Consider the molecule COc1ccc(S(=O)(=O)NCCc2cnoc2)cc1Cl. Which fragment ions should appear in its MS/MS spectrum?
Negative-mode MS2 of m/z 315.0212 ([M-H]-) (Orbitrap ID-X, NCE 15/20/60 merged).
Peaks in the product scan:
mz=140.999 int=389 | mz=204.960 int=49 | mz=219.983 int=999 (C7H7ClNO3S-) | mz=287.026 int=116 (C11H12ClN2O3S-) | mz=315.021 int=53 (C12H12ClN2O4S-)
